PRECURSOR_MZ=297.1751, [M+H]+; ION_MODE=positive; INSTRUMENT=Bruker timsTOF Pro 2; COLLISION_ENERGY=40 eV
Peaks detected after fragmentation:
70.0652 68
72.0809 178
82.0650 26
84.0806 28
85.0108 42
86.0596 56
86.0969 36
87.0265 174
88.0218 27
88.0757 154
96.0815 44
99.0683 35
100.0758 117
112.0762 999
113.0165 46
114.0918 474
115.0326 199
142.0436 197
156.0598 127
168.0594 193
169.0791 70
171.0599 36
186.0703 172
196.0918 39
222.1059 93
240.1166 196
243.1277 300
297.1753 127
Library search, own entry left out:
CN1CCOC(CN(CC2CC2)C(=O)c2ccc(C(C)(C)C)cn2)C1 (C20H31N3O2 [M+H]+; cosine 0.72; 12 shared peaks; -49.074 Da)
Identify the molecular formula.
C14H24N4OS
PRECURSOR_FORMULA:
C14H25N4OS+
Which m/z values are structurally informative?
100.0758 = methylene-morpholinium
What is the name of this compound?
N-(cyclopropylmethyl)-3-ethyl-N-[(4-methylmorpholin-2-yl)methyl]-1,2,4-thiadiazol-5-amine
Structure, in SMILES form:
C1(CN(CC2CC2)c2nc(CC)ns2)CN(C)CCO1
